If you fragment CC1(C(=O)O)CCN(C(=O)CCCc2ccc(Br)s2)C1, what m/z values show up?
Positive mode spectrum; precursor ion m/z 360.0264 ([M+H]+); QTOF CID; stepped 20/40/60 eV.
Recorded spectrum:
360.025[22%] (C14H19BrNO3S+); 280.100[100%] (C14H18NO3S+); 234.094[3%] (C13H16NOS+); 199.114[2%]; 174.921[32%] (C5H4BrS+); 156.066[2%] (C7H10NO3+); 153.038[3%] (C8H9OS+); 152.031[2%] (C8H8OS+); 134.018[5%] (C8H6S+); 130.087[31%] (C6H12NO2+); 128.071[6%] (C6H10NO2+); 124.036[13%] (C7H8S+); 123.027[20%] (C7H7S+); 112.077[6%] (C6H10NO+); 92.065[2%]; 91.055[2%]; 84.082[38%] (C5H10N+); 82.066[4%] (C5H8N+)
Collision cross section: 170.5
